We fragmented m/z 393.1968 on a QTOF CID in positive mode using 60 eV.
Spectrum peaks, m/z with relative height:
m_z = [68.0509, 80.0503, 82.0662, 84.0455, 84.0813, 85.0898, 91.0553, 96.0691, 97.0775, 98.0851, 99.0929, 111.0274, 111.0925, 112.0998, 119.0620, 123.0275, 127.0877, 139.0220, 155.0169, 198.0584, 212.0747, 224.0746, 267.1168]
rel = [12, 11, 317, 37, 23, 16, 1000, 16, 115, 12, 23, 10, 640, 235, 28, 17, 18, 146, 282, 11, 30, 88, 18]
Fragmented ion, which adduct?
[M+H]+
Candidate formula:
C19H28N4O3S
What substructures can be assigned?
tertiary amine, sulfonamide, benzene ring
Compound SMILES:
Cc1ccc(S(=O)(=O)N2CCCN(Cc3noc(C(C)(C)C)n3)CC2)cc1
